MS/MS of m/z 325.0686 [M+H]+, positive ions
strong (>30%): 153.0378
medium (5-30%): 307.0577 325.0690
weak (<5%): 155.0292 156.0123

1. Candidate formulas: C22H12OS (+1.4 ppm), C14H16N2O3S2 (+3.4 ppm), C16H12ClF3N2 (-8.6 ppm); 95 CHNOPSFCl formulas within 10 ppm
2. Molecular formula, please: C14H16N2O3S2
3. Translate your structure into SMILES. CCc1sc(C(=O)NCc2nc(C(=O)O)c(C)s2)cc1C
4. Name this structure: 2-{[(5-ethyl-4-methylthiophen-2-yl)formamido]methyl}-5-methyl-1,3-thiazole-4-carboxylic acid
5. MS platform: Bruker timsTOF Pro 2
6. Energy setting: 20 eV
